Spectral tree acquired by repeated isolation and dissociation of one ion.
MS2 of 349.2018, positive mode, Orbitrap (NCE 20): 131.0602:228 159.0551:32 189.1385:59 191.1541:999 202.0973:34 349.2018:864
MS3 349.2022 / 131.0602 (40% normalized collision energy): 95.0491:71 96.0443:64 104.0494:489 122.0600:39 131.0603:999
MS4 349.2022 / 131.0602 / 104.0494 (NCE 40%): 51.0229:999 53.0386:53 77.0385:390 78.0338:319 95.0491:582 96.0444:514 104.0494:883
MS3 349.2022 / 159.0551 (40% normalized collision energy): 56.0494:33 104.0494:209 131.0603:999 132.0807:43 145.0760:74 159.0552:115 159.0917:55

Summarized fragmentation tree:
C21H25N4O+, minus C13H18N2O gives C8H7N2+, minus CHN gives C7H6N+
C21H25N4O+, minus C12H18N2 gives C9H7N2O+
Q: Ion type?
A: [M+H]+
Q: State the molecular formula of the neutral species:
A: C21H24N4O
Q: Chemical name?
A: 1-(2-ethyl-4-phenylpiperazin-1-yl)-2-{1H-pyrrolo[2,3-b]pyridin-3-yl}ethan-1-one
Q: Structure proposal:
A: CCC1CN(c2ccccc2)CCN1C(=O)Cc1c[nH]c2ncccc12
